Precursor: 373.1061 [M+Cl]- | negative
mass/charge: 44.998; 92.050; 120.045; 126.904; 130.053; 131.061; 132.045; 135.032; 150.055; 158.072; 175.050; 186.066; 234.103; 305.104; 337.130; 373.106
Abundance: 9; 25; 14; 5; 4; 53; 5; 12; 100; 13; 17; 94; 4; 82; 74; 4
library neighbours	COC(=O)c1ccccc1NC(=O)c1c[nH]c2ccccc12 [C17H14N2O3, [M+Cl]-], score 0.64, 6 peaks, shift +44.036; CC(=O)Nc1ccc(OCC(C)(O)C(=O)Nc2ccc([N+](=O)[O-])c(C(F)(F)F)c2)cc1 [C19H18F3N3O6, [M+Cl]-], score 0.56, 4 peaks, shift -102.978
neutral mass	338.1379
formula	C18H18N4O3
groups	ester; amide; methoxy; secondary amine; benzene ring; imidazole
smiles	COC(=O)c1ccccc1NC(=O)CNCn1cnc2ccccc21
instrument	Orbitrap ID-X
collision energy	stepped or merged NCE 15/20/60
